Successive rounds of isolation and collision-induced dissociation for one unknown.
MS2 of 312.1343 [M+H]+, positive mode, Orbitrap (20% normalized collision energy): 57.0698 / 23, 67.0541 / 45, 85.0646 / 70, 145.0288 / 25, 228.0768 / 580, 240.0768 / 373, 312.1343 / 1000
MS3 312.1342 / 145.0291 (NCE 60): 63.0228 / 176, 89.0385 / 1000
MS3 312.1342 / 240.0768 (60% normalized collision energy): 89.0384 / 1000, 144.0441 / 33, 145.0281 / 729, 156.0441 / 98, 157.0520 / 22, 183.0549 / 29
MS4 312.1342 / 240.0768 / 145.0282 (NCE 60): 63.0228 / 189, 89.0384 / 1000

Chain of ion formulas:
C17H18N3O3+, minus C8H13N3O gives C9H5O2+
C17H18N3O3+, minus C4H8O gives C13H10N3O2+, minus C4H5N3 gives C9H5O2+
1. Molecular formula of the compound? C17H17N3O3
2. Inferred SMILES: O=C(Nc1cnn(C2CCOCC2)c1)c1cc2ccccc2o1
